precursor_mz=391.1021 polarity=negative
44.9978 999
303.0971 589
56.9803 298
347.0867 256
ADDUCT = [M+HCOO]-
FORMULA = C17H13F3N4O
SMILES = O=C(NCc1ccc(F)cc1F)c1cn(Cc2ccc(F)cc2)nn1
INSTRUMENT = Orbitrap ID-X, MSn scans merged into one pseudo-MS2
COLLISION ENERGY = NCE 15/20/40/60 merged
